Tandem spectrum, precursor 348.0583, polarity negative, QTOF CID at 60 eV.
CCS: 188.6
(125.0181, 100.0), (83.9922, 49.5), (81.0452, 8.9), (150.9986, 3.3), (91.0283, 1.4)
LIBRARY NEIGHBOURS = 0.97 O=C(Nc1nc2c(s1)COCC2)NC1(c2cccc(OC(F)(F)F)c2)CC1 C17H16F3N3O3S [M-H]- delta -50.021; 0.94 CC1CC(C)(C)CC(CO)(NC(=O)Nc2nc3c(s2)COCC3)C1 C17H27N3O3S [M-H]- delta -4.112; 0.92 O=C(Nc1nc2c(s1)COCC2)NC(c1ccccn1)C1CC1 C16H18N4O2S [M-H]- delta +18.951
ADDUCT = [M-H]-
FORMULA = C16H16ClN3O2S
FRAGMENTS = 125.0181 C5H5N2S-; 83.9922 C3H2NS-; 81.0452 C4H5N2-
GROUPS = urea; benzene ring; thiazole; aryl chloride
NAME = 3-[1-(3-chlorophenyl)cyclopropyl]-1-{4H,6H,7H-pyrano[4,3-d][1,3]thiazol-2-yl}urea
SMILES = O=C(Nc1nc2c(s1)COCC2)NC1(c2cccc(Cl)c2)CC1
